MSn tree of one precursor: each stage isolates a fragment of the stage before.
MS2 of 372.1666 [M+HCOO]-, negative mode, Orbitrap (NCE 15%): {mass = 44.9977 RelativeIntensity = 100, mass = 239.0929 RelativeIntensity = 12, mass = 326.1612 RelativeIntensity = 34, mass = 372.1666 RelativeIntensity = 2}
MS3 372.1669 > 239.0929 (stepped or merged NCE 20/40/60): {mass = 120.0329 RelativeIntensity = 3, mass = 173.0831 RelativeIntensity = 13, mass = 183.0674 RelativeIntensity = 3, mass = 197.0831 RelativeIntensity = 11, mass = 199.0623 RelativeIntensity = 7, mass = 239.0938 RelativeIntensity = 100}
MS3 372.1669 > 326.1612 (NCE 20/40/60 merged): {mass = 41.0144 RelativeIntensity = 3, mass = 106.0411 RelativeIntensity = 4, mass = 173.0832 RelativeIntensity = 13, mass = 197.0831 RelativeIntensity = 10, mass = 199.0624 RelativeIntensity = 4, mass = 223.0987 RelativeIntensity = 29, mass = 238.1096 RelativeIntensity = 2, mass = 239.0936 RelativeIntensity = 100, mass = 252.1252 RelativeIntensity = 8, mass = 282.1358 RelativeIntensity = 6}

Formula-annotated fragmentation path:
C18H22N5O4- -(CH2O2)-> C17H20N5O2-
- Elemental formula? C17H21N5O2
- Which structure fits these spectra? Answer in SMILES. Cc1cccc(-c2nc3nc(C)cc(N(CCO)CCO)n3n2)c1
- Which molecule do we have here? 2-[(2-HYDROXYETHYL)[5-METHYL-2-(3-METHYLPHENYL)-[1,2,4]TRIAZOLO[1,5-A]PYRIMIDIN-7-YL]AMINO]ETHAN-1-OL
